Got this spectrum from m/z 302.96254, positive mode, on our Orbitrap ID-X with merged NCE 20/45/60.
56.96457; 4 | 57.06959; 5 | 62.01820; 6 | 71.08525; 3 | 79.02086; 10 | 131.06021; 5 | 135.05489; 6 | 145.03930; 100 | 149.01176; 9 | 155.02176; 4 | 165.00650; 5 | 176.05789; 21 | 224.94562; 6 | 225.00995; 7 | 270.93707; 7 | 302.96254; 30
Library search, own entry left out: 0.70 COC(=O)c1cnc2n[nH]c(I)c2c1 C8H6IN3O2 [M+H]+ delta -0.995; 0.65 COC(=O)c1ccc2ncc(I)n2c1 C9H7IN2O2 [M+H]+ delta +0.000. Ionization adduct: [M+H]+. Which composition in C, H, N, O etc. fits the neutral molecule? C9H7IN2O2. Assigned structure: COC(=O)c1cccc2n[nH]c(I)c12.
